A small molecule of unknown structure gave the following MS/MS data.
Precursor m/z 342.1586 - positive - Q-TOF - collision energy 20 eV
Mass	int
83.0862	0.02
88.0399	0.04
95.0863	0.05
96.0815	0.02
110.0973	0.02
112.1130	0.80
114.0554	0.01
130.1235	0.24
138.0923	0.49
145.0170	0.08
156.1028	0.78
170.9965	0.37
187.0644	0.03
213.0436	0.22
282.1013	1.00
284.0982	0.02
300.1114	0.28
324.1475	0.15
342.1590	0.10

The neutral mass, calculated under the [M+H]+ assumption, is 342.1586 - 1.0073 = 341.1513 Da.
Taking C16H24ClN3O3 from the 46 candidates at 10 ppm (+2.1 ppm error, RDBE 6).
Annotated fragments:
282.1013 C13H17ClN3O2+, loss of C3H8O
170.9965 C6H4ClN2O2+, loss of C10H21NO
156.1028 C8H14NO2+, loss of C8H11ClN2O
138.0923 C8H12NO+, loss of C8H13ClN2O2
112.1130 C7H14N+, loss of C9H11ClN2O3
Substructure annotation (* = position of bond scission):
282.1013 *c1ncc(Cl)cc1NC(=O)N1CCCC(C)(O)CC1
170.9965 *Oc1ncc(Cl)cc1NC(*)=O
156.1028 *C(=O)N1CCCC(C)(O)CC1
138.0923 *C(=O)N1CCCC(*)(C)CC1
Conclusion: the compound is c1c(Cl)cnc(OC(C)C)c1NC(=O)N1CCCC(C)(O)CC1, formula C16H24ClN3O3.
